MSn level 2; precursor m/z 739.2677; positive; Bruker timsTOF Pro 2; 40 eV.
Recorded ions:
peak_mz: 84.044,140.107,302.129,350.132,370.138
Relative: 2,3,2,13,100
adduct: [2M+H]+
formula: C17H18F3N3O3
groups: lactam; benzene ring; aryl fluoride
smiles: CC(C)CN1CC(c2nc(-c3cc(OC(F)F)ccc3F)no2)CC1=O
